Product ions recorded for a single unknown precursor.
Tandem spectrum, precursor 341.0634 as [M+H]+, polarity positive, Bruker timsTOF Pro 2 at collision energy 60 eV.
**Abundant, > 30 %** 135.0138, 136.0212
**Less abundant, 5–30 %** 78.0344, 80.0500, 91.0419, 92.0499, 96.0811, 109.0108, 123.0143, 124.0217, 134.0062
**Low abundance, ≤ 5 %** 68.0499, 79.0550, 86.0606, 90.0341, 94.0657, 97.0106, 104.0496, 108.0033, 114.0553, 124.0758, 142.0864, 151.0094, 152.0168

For [M+H]+ the neutral molecule weighs 341.0634 - 1.0073 = 340.0561.
Elemental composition C14H16N2O4S2 (+2.9 ppm, RDBE 8), picked from 120 formulas within 10 ppm.
Explained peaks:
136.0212 C7H6NS+, loss of C7H11NO4S
135.0138 C7H5NS+, loss of C7H12NO4S
134.0062 C7H4NS+, loss of C7H13NO4S
96.0811 C6H10N+, loss of C8H7NO4S2
86.0606 C4H8NO+, loss of C10H9NO3S2
80.0500 C5H6N+, loss of C9H11NO4S2
78.0344 C5H4N+, loss of C9H13NO4S2
Which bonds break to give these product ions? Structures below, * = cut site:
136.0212 *c1cnc2ccsc2c1
135.0138 *c1cnc2ccsc2c1
134.0062 *c1cnc2ccsc2c1
96.0811 *C1CCN(*)C1CC
Hence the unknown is c1nc2ccsc2cc1S(=O)(=O)N1CCC(C(=O)O)C1CC, corresponding to C14H16N2O4S2.
